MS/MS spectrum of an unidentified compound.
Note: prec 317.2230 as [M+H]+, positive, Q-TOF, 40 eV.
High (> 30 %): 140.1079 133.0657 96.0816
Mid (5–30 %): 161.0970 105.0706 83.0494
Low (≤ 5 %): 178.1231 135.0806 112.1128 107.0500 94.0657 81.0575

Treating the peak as [M+H]+ leaves a neutral of 317.2230 - 1.0073 = 316.2157 Da.
Only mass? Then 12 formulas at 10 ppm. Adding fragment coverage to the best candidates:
C16H29FN2O3 -1.6 ppm, 76%
C19H28N2O2 +2.0 ppm, 99%
C14H29ClN6 +4.7 ppm, 61%
C12H25FN8O +6.9 ppm, 84%
C16H32N2O2S -8.6 ppm, 76%
Formula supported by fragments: C19H28N2O2, +2.0 ppm, RDBE 7.
Subformula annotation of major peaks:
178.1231 C11H16NO+, loss of C8H13NO
161.0970 C11H13O+, loss of C8H16N2O
140.1079 C8H14NO+, loss of C11H15NO
133.0657 C9H9O+, loss of C10H20N2O
112.1128 C7H14N+, loss of C12H15NO2
105.0706 C8H9+, loss of C11H20N2O2
96.0816 C6H10N+, loss of C13H19NO2
94.0657 C6H8N+, loss of C13H21NO2
83.0494 C5H7O+, loss of C14H22N2O
The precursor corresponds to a C19H28N2O2 species with structure CCOc1ccc(C2CC2NC(=O)CC2CCN(C)CC2)cc1.
